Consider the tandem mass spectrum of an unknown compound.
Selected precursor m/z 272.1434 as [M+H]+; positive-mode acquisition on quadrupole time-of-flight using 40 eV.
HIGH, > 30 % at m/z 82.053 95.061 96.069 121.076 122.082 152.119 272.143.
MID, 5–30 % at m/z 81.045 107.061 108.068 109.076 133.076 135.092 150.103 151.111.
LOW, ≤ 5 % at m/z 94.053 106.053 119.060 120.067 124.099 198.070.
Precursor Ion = C12H22N3O2S+
Fragments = 152.119 C8H14N3+; 122.082 C7H10N2+; 121.076 C7H9N2+; 96.069 C5H8N2+; 82.053 C4H6N2+
Formula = C12H21N3O2S
Smiles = CCCCS(=O)(=O)NCC1CCc2nccn2C1
